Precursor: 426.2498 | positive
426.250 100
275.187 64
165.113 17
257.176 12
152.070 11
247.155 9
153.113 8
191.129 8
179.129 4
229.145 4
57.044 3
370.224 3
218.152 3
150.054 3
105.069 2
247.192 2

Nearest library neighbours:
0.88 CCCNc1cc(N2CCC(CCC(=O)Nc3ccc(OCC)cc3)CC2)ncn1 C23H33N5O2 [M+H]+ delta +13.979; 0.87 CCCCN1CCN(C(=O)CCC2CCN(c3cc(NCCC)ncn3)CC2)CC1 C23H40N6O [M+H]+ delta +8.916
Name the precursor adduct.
[M+H]+
If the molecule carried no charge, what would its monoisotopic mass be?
425.2427
What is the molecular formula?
C23H31N5O3
What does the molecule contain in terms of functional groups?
amide; benzene ring; piperidine; pyrimidine
Structural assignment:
CCCNc1cc(N2CCC(CCC(=O)Nc3ccc4c(c3)OCCO4)CC2)ncn1
Instrument:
Orbitrap ID-X
CE:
stepped or merged NCE 20/60
